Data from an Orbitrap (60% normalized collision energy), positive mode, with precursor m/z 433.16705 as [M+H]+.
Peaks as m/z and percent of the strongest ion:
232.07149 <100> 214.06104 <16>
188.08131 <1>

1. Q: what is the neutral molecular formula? C24H21FN4O3
2. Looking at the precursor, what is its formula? C24H22FN4O3+
3. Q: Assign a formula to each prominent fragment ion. 214.06104 C11H8N3O2+
4. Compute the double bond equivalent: 16
5. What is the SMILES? COc1ccc(C2C3=C(CCCC3=O)Nc3c(C(=O)Nc4ccc(F)cc4)cnn32)cc1
6. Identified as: N-(4-FLUOROPHENYL)-9-(4-METHOXYPHENYL)-8-OXO-4H,5H,6H,7H,8H,9H-PYRAZOLO[3,2-B]QUINAZOLINE-3-CARBOXAMIDE
